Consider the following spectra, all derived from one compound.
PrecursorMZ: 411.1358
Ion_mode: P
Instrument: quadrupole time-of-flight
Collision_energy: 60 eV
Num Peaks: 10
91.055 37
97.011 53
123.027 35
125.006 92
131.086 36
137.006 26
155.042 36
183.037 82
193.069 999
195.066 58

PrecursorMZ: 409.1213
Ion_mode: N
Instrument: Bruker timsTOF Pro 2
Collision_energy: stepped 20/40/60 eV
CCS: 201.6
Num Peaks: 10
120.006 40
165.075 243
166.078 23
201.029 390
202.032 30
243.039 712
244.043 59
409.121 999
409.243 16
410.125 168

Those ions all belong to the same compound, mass 410.1285 from 411.1358 as [M+H]+, 410.1286 from 409.1213 as [M-H]-.
FORMULA: C20H21F3N2O2S
FRAGMENTS: from the [M-H]- precursor, 243.039 C10H6F3N2O2-, 201.029 C8H4F3N2O-, 165.075 C10H13S-
SMILES: CC(=O)Nc1ccc(NC(=O)c2cc3c(s2)CCCCCC3)c(C(F)(F)F)c1
